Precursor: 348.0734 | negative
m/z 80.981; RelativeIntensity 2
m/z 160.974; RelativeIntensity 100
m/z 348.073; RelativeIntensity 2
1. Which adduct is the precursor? [M-H]-
2. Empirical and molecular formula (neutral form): C17H19NO3S2
3. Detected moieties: amide; sulfone; benzene ring; thiophene
4. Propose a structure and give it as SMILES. CS(=O)(=O)c1ccc(C(=O)NCCC2CCc3ccccc32)s1
5. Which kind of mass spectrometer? Bruker timsTOF Pro 2
6. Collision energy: 20 eV
7. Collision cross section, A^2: 188.4
